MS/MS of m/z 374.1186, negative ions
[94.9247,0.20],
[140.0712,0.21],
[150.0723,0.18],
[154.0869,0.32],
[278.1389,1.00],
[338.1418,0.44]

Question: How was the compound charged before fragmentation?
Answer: [M+Cl]-
Question: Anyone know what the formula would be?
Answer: C18H18FN5O
Question: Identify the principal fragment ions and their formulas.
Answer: 338.1418 C18H17FN5O-, 150.0723 C9H9FN-
Question: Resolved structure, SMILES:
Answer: Cn1cc(-c2nn(C)cc2C(=O)Nc2ccc(F)c(C3CC3)c2)cn1
Question: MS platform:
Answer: Orbitrap ID-X
Question: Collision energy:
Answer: stepped or merged NCE 15/20/60
